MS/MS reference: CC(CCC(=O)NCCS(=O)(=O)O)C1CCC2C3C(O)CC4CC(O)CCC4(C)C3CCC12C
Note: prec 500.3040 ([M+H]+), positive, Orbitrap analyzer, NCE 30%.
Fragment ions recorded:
72.080 (100, C4H10N+), 126.022 (53, C2H8NO3S+), 161.132 (15, C12H17+), 175.148 (14, C13H19+), 201.163 (24, C15H21+), 208.063 (18, C7H14NO4S+), 215.179 (19, C16H23+), 339.268 (18, C24H35O+)
